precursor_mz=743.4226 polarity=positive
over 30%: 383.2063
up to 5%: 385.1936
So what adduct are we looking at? [2M+Na]+
Molecular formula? C19H28N4O3
Which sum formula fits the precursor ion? C38H56N8NaO6+
Assigned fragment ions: 383.2063 C19H28N4NaO3+
MS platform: Bruker timsTOF Pro 2
Energy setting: 40 eV
CCS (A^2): 273.3
